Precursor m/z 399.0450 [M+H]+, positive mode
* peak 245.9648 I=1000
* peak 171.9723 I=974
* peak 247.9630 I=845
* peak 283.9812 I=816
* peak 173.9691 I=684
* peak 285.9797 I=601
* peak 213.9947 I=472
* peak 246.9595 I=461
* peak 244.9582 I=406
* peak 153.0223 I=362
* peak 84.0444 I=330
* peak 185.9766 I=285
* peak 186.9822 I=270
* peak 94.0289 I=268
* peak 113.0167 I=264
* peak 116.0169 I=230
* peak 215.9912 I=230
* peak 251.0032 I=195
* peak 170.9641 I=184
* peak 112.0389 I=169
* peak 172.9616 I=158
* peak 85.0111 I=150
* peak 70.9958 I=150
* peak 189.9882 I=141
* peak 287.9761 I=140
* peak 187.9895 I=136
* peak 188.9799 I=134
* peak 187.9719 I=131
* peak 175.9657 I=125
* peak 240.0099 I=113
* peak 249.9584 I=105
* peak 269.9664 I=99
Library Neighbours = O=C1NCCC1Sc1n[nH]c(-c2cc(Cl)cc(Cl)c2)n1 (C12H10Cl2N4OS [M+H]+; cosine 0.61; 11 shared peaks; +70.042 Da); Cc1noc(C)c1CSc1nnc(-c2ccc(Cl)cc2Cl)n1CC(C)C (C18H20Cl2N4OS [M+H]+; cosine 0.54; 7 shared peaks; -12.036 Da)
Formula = C16H16Cl2N4O2S
Fragments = 283.9812 C11H8Cl2N3S+; 245.9648 C8H6Cl2N3S+; 116.0169 C4H6NOS+; 94.0289 C5H4NO+; 84.0444 C4H6NO+
Smiles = CC(C)n1c(SC2CCC(=O)NC2=O)nnc1-c1ccc(Cl)cc1Cl
Name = 3-{[5-(2,4-dichlorophenyl)-4-(propan-2-yl)-4H-1,2,4-triazol-3-yl]sulfanyl}piperidine-2,6-dione
Instrument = Bruker timsTOF Pro 2
Collision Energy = 60 eV
Ccs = 191.2
